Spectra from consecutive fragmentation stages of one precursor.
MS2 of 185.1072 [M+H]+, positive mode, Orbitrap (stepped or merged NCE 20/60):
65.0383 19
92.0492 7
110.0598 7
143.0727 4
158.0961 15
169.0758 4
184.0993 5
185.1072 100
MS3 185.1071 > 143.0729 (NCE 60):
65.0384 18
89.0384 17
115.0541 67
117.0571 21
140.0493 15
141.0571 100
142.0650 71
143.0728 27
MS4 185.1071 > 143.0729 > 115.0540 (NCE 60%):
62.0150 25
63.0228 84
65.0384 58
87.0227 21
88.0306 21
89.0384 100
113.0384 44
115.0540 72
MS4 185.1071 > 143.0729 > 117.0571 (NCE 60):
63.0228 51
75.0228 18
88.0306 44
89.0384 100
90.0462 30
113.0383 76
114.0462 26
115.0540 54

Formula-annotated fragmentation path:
C12H13N2+ -(C2H4N)-> C10H9N+ -(CH2N)-> C9H7+
C12H13N2+ -(C2H4N)-> C10H9N+ -(C2H2)-> C8H7N+
1. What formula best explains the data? C12H12N2
2. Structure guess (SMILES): Cc1ccc(-c2ccc(C)cn2)nc1
3. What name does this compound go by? 5,5'-Dimethyl-2,2'-bipyridine
